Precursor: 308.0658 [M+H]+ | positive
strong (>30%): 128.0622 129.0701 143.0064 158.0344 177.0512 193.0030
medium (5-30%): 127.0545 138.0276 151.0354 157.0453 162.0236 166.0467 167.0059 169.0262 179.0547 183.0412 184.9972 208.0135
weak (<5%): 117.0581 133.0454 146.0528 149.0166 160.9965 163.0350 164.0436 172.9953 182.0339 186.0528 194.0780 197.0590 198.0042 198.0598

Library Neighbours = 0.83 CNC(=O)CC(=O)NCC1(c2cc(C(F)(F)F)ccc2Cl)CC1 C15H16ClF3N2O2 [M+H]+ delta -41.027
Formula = C13H13ClF3NO2
Rdbe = 6
Smiles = O=C(CO)NCC1(c2cc(C(F)(F)F)ccc2Cl)CC1
Instrument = Bruker timsTOF Pro 2
Collision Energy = 60 eV
Ccs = 165.9
